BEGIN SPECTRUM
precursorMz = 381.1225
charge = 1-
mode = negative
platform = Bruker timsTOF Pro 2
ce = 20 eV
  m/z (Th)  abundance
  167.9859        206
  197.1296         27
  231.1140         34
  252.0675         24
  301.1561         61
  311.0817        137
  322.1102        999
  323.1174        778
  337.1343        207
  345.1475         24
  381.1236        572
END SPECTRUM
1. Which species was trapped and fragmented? [M-H]-
2. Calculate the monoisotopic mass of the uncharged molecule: 382.1295
3. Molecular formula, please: C18H23ClN2O5
4. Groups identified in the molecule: carboxylic acid, amide, benzene ring, piperidine, aryl chloride
5. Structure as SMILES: c1cc(NC(=O)C2CCCCN2C(=O)CCC)cc(Cl)c1OCC(=O)O
6. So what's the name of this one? 2-[4-(1-butanoylpiperidine-2-amido)-2-chlorophenoxy]acetic acid
